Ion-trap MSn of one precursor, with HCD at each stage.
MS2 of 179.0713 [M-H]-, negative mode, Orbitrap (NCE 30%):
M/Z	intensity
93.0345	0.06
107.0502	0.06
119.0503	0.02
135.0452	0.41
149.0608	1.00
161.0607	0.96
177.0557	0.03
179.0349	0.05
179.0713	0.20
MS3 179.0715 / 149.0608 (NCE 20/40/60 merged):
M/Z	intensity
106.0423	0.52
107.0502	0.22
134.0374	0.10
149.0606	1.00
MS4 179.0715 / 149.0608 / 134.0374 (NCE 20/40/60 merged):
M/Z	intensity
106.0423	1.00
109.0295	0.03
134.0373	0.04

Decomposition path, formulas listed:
C10H11O3-, minus CH2O gives C9H9O2-, minus CH3 gives C8H6O2-
{"formula": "C10H12O3", "smiles": "CC(=O)c1ccc(O)c(CCO)c1"}
